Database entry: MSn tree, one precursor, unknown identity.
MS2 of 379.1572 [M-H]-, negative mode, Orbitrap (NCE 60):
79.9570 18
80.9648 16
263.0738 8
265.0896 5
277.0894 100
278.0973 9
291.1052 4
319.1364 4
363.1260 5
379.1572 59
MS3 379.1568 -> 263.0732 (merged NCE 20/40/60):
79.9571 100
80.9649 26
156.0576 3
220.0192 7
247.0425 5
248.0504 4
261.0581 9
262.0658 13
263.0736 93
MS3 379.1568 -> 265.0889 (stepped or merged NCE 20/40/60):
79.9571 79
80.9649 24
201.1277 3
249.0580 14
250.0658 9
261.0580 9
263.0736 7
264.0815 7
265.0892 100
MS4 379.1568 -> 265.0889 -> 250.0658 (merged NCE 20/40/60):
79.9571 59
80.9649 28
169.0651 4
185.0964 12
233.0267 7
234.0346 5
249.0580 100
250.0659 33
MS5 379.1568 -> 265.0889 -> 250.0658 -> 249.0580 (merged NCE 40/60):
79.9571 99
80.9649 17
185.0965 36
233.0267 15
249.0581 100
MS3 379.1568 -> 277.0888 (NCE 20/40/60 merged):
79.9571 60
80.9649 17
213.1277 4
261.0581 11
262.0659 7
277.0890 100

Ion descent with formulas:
C20H27O5S- -(C6H12O2)-> C14H15O3S-
C20H27O5S- -(C6H10O2)-> C14H17O3S- -(CH3)-> C13H14O3S- -(H)-> C13H13O3S-
C20H27O5S- -(C5H10O2)-> C15H17O3S-
Which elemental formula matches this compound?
C20H28O5S
Assign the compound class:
Prenol lipids / Diterpenoids
Compound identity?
Ecabet
Annotated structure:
CC(C)c1cc2c(cc1S(=O)(=O)O)C1(C)CCCC(C)(C(=O)O)C1CC2
